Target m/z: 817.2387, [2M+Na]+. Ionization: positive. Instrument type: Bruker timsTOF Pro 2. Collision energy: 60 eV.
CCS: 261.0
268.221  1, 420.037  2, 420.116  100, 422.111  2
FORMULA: C18H18F3N3O4
RDBE: 10
